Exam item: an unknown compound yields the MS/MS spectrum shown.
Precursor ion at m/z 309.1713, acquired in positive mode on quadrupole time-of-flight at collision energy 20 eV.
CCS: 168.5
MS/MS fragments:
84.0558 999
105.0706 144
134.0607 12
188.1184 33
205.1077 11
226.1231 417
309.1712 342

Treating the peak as [M+H]+ leaves a neutral of 309.1713 - 1.0073 = 308.1640 Da.
Formula: C18H20N4O, +1.0 ppm, RDBE 11 (one of 24 candidates at 10 ppm).
What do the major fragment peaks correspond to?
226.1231 C15H16NO+, loss of C3H5N3
105.0706 C8H9+, loss of C10H12N4O
84.0558 C3H6N3+, loss of C15H15NO
Compound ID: N-[(4-methyl-4H-1,2,4-triazol-3-yl)methyl]-3-[(2-methylphenyl)methoxy]aniline; molecular formula C18H20N4O; SMILES Cc1ccccc1COc1cccc(NCc2nncn2C)c1
